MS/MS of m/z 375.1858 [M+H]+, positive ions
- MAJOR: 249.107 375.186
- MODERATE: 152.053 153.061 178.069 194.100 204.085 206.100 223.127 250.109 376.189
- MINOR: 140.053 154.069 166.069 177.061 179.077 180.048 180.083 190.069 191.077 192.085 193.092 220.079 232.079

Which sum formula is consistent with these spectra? C19H26N4O2S
Compound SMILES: C(=O)(NCCc1cc(C)no1)N1CCCC(c2nc3c(s2)CCCC3)C1
Instrument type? Bruker timsTOF Pro 2
Which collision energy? stepped 20/40/60 eV
CCS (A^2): 178.5
